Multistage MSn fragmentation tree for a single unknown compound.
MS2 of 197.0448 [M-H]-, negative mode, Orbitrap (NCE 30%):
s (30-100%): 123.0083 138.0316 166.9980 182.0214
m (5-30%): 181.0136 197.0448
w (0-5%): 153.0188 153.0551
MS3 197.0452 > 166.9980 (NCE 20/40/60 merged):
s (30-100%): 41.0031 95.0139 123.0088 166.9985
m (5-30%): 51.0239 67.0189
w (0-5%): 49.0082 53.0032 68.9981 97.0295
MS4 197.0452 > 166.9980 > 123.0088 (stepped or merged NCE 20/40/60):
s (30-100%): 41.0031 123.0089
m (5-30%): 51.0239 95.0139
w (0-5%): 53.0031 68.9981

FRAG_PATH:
C9H9O5- -(C2H6)-> C7H3O5- -(CO2)-> C6H3O3-
What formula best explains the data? C9H10O5. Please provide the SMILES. OC(=O)c1ccc(OC)c(OC)c1O. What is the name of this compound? 2-Hydroxy-3,4-dimethoxybenzoic acid.
